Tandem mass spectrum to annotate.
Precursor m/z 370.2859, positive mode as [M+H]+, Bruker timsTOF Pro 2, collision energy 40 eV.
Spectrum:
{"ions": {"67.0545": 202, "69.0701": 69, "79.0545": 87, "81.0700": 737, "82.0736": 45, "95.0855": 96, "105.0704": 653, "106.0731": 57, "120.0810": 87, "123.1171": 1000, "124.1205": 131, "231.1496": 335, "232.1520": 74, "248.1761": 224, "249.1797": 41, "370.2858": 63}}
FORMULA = C23H35N3O
SMILES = CC1(C)C2CCCC2C1NCc1cccc(CN2CCCC(C(N)=O)C2)c1
